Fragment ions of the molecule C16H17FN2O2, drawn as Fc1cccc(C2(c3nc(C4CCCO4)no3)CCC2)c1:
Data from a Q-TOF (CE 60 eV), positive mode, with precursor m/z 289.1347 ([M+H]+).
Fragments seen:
mz 71.050 intensity 72 / mz 74.016 intensity 5 / mz 75.024 intensity 6 / mz 83.031 intensity 11 / mz 101.039 intensity 28 / mz 109.046 intensity 100 / mz 121.046 intensity 37 / mz 127.054 intensity 4 / mz 128.063 intensity 7 / mz 129.046 intensity 3 / mz 129.072 intensity 3 / mz 133.046 intensity 12 / mz 134.054 intensity 11 / mz 146.054 intensity 5 / mz 147.061 intensity 7
